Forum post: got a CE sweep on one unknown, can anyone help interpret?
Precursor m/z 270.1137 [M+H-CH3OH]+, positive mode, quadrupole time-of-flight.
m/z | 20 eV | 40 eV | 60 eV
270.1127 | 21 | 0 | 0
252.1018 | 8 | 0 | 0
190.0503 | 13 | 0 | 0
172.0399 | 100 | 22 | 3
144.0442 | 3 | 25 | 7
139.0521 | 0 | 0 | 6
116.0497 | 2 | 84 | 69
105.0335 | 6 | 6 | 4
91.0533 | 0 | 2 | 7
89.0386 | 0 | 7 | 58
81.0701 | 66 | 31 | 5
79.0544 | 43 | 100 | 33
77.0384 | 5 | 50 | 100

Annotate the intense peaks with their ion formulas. 79.0544 C6H7+; 77.0384 C6H5+
From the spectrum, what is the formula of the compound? C15H16FN5O
Canonical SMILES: [nH]1cc(CNc2nnc(CCC)o2)c(-c2ccc(F)cc2)n1
